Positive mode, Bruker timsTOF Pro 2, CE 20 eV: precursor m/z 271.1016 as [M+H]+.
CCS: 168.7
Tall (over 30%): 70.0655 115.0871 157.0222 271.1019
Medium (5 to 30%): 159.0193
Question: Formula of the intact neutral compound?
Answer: C13H16ClFN2O
Question: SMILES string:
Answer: c1(F)cc(C(C)NC(=O)C2CCCN2)ccc1Cl
Question: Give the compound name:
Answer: N-[1-(4-chloro-3-fluorophenyl)ethyl]pyrrolidine-2-carboxamide
